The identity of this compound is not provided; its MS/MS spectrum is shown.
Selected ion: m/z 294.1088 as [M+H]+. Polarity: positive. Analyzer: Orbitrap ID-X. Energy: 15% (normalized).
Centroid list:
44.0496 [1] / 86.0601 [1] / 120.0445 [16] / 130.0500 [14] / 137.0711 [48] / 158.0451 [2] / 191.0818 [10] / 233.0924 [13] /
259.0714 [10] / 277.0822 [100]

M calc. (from [M+H]+): 294.1088 - 1.0073 = 293.1015 Da
Q: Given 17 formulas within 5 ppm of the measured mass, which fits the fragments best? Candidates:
C12H21FNO2PS +0.2 ppm, 65%
C13H15N3O5 +1.2 ppm, 95%
C11H17F2N3O2S +1.9 ppm, 95%
Parsimony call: C13H15N3O5 (+1.2 ppm, RDBE 8) beats C11H17F2N3O2S, which covers the fragments equally but needs more heteroatom kinds.
So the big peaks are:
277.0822 C13H13N2O5+, loss of ammonia (H3N)
259.0714 C13H11N2O4+, loss of H5NO
233.0924 C12H13N2O3+, loss of CH3NO2
191.0818 C10H11N2O2+, loss of C3H5NO3
137.0711 C7H9N2O+, loss of C6H7NO4
130.0500 C5H8NO3+, loss of C8H8N2O2
120.0445 C7H6NO+, loss of C6H10N2O4
Annotated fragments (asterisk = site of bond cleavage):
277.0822 *C(=O)c1ccccc1NC(=O)C(C)NC(=O)CC(=O)O
259.0714 *C(=O)CC(=O)NC(C)C(=O)Nc1ccccc1C(*)=O
191.0818 *C(C)C(=O)Nc1ccccc1C(N)=O
137.0711 *Nc1ccccc1C(N)=O
Which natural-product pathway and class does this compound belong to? Alkaloids > Anthranilic acid alkaloids > Anthranillic acid derivatives
Where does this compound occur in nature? Penicillium chrysogenum
Answer: 3-[[1-(2-carbamoylanilino)-1-oxopropan-2-yl]amino]-3-oxopropanoic acid; C13H15N3O5; CC(NC(=O)CC(=O)O)C(=O)Nc1ccccc1C(N)=O
